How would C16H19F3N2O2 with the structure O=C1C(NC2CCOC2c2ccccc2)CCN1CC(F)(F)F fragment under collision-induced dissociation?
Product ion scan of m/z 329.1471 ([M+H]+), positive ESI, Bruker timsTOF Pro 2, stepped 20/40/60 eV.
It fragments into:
Intense [30-100%]: 91.055; 147.081 [C10H11O+]; 299.137 [C15H18F3N2O+]; 311.137 [C16H18F3N2O+]
Moderate [5-30%]: 133.089 [C9H11N+]; 145.089 [C10H11N+]; 117.069 [C9H9+]; 115.055 [C9H7+]; 144.081; 130.066 [C6H9FNO+]; 129.070 [C10H9+]; 105.034 [C7H5O+]
